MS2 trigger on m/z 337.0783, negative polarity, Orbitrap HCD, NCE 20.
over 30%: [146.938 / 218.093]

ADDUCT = [M+Cl]-
CANDIDATE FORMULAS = C16H18N2O2S (0.0 ppm), C10H17F3N2O5 (-0.2 ppm), C9H18N8S2 (-2.3 ppm), C12H21ClF2O4 (-2.5 ppm), C11H21F3N2S2 (-3.1 ppm); 23 CHNOPSFCl formulas within 5 ppm
FORMULA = C16H18N2O2S
